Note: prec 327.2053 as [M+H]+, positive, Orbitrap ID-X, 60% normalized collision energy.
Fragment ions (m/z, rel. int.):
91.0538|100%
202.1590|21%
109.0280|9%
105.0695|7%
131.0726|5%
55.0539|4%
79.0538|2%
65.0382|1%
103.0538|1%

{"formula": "C20H26N2O2", "smiles": "CCCCCCc1ccc(C(C)=NNC(=O)c2ccoc2C)cc1"}
